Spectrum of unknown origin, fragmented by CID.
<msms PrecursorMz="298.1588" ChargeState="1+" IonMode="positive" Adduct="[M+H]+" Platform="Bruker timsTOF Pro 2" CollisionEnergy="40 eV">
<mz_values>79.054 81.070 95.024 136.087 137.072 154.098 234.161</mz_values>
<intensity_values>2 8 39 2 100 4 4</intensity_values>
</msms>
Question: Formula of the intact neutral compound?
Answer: C14H23N3O2S
Question: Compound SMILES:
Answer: c1(C(=O)NC2CCCC(S(C)=O)C2)ccn(C(C)C)n1
Question: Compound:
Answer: N-(3-methanesulfinylcyclohexyl)-1-(propan-2-yl)-1H-pyrazole-3-carboxamide
